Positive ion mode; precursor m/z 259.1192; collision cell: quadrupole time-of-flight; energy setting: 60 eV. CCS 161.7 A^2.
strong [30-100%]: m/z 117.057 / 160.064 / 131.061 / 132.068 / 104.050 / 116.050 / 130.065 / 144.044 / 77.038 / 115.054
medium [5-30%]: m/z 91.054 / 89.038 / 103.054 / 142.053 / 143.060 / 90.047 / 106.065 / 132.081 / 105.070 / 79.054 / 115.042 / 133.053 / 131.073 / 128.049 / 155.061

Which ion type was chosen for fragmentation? [M+H]+. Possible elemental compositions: C13H14N4O2 (+1.0 ppm), C10H18ClF3N2 (+3.3 ppm), C8H15ClN8 (+4.3 ppm), C7H19ClN4O4 (+9.5 ppm); 17 CHNOPSFCl formulas within 10 ppm. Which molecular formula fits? C13H14N4O2. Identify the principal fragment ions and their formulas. 160.064 C9H8N2O+, 132.068 C8H8N2+, 131.061 C8H7N2+, 117.057 C8H7N+, 104.050 C7H6N+. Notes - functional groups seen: lactam; aniline nitrogen; benzene ring. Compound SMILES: C1Cc2c(NCc3nc(C)no3)cccc2C(=O)N1. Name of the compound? 5-{[(3-methyl-1,2,4-oxadiazol-5-yl)methyl]amino}-1,2,3,4-tetrahydroisoquinolin-1-one.
